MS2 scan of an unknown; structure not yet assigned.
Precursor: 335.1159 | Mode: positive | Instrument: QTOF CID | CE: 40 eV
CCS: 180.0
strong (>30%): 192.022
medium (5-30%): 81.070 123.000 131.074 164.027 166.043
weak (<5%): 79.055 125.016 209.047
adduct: [M+H]+
neutral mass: 334.1084
precursor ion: C17H20ClN2O3+
formula: C17H19ClN2O3
smiles: c12ccccc1c(Cl)c(C(=O)NC1CCC(C(=O)O)CC1)n2C
